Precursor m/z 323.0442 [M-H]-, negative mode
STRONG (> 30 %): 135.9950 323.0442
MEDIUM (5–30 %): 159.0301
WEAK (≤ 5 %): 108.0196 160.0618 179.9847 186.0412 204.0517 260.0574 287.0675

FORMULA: C15H9ClN6O
SMILES: N#Cc1ccc(Cl)c(C(=O)Nc2cnn(-c3ncccn3)c2)c1
INSTRUMENT: Orbitrap ID-X
COLLISION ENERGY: 20% (normalized)
